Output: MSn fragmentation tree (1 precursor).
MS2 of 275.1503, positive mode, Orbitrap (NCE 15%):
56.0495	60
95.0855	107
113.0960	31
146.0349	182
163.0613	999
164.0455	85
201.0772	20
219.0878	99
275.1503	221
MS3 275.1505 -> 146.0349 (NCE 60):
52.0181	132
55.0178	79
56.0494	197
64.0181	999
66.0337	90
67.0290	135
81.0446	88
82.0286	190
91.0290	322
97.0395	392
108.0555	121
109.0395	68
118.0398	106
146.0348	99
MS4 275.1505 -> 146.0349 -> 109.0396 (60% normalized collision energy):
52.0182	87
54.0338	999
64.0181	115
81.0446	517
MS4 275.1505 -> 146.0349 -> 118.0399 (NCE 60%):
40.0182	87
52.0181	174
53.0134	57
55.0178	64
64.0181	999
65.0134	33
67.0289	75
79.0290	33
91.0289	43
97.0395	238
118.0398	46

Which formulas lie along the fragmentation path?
C14H19N4O2+ -(C7H15NO)-> C7H4N3O+ -(CO)-> C6H4N3+
{"adduct": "[M+H]+", "formula": "C14H18N4O2", "smiles": "CC1(C)CC(NC(=O)c2cnn3cccnc23)CCO1"}
